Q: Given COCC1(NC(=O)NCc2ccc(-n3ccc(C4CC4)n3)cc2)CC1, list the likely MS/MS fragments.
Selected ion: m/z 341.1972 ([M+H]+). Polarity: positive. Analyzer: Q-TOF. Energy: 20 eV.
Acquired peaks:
(240.113 100%)[C14H14N3O+] (197.108 31%)[C13H13N2+] (102.092 21%)[C5H12NO+] (341.198 12%)[C19H25N4O2+] (185.108 8%)[C12H13N2+] (70.066 3%)[C4H8N+]
CCS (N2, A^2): 188.8
